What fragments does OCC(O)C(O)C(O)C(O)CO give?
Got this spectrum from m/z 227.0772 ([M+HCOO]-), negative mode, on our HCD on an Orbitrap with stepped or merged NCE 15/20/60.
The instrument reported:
large (> 30 %)	181.071
medium (5–30 %)	44.998, 59.013, 71.013
small (≤ 5 %)	55.018, 89.024, 101.024, 163.061
